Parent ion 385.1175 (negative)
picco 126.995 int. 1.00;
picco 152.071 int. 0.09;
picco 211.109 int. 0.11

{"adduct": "[M+HCOO]-", "formula": "C16H21ClN2O4", "fragments": "211.109 C10H15N2O3-; 152.071 C8H10NO2-; 126.995 C6H4ClO-", "groups": "amide, alcohol, benzene ring, piperidine, aryl chloride", "smiles": "NC(=O)CC1(O)CCCN(C(=O)CCOc2ccc(Cl)cc2)C1", "instrument": "Bruker timsTOF Pro 2", "collision_energy": "stepped 20/40/60 eV", "ccs": "188.1"}
